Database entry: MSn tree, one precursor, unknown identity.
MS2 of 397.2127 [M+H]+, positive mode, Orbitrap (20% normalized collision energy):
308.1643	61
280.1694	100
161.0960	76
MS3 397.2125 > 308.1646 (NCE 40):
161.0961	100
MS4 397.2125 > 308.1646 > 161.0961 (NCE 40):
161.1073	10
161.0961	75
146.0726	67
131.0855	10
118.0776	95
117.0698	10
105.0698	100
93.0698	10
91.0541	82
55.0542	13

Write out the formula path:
C23H29N2O4+ -(C3H7NO2)-> C20H22NO2+ -(C9H9NO)-> C11H13O+
FORMULA	C23H28N2O4
SMILES	COC(=O)CNC(=O)C(Cc1ccccc1)NC(=O)c1ccc(C(C)(C)C)cc1
